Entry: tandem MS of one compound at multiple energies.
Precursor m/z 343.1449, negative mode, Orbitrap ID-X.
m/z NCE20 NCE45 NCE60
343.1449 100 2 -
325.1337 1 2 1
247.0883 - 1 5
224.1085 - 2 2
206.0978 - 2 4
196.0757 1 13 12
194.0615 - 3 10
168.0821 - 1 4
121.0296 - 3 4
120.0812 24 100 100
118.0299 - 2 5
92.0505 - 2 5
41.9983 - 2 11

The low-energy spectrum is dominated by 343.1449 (C22H19N2O2-), the high-energy spectrum by 120.0812 (C8H10N-).
{"adduct": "[M-H]-", "fragments": "196.0757 C13H10NO-, 194.0615 C13H8NO-, 120.0812 C8H10N-, 41.9983 CNO-", "formula": "C22H20N2O2", "smiles": "Cc1cccc(C)c1NC(=O)c1ccccc1NC(=O)c1ccccc1"}
